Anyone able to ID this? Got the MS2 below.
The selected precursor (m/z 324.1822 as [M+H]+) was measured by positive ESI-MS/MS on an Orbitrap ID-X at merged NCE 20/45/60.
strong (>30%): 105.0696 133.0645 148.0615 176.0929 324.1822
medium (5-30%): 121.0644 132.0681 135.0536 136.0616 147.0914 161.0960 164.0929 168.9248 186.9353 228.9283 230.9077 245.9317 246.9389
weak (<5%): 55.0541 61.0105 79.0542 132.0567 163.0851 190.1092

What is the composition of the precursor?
C18H22N5O+
Give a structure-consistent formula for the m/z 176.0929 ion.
C8H10N5+
Assigned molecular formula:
C18H21N5O
What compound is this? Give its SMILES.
CCOc1ccc2c(c1)CCN(c1ncnc3c1ncn3CC)C2
State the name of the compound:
6-ethoxy-2-(9-ethyl-9H-purin-6-yl)-1,2,3,4-tetrahydroisoquinoline
